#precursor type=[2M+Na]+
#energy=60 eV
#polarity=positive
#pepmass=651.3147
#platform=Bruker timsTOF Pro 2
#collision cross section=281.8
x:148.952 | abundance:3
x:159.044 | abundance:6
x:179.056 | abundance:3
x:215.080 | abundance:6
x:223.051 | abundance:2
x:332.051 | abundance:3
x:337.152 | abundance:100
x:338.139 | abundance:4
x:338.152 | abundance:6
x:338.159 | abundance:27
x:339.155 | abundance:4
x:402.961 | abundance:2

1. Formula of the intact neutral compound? C18H22N2O3
2. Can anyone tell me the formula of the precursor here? C36H44N4NaO6+
3. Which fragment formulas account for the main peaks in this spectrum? 337.152 C18H22N2NaO3+; 215.080 C10H12N2NaO2+
4. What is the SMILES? Cc1ccc(C)c(OC2CCN(C(=O)c3cc(C)no3)CC2)c1
